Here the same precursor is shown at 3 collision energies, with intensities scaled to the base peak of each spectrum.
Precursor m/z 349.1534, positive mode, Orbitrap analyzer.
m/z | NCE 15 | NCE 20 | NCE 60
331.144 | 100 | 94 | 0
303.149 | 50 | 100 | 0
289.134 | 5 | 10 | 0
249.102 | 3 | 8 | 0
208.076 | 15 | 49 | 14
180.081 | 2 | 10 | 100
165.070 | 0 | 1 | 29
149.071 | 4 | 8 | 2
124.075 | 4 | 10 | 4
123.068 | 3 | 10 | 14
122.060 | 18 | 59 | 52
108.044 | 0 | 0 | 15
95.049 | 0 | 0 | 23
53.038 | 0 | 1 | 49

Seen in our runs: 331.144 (C21H19N2O2+) tops the low-energy scan, 180.081 (C13H10N+) tops the high-energy scan.
Question: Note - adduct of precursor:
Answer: [M+H]+
Question: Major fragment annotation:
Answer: 331.144 C21H19N2O2+, 303.149 C20H19N2O+, 208.076 C14H10NO+, 180.081 C13H10N+, 165.070 C13H9+, 123.068 C7H9NO+, 122.060 C7H8NO+, 108.044 C6H6NO+
Question: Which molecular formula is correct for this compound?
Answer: C21H20N2O3
Question: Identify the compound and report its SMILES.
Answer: CC(=NNC(=O)C(O)(c1ccccc1)c1ccccc1)c1ccc(C)o1
